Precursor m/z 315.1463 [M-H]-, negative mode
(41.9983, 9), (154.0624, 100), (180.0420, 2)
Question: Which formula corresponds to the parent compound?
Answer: C16H20N4O3
Question: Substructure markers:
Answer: 41.9983 = cyanate
Question: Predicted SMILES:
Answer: c1c(NC(=O)NCc2cn(C)c(=O)[nH]c2=O)ccc(CC)c1C
Question: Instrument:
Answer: Orbitrap ID-X
Question: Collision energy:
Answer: 20% (normalized)
